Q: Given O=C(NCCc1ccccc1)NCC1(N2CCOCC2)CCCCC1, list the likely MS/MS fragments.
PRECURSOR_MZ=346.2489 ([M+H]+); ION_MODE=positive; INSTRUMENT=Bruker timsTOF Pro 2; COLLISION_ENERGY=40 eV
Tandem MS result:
MAJOR [>30%]	95.086 [C7H11+] 112.113 [C7H14N+]
MODERATE [5-30%]	88.076 [C4H10NO+] 105.070 [C8H9+] 259.181 [C16H23N2O+]
MINOR [<5%]	67.055 [C5H7+] 122.098 [C8H12N+]
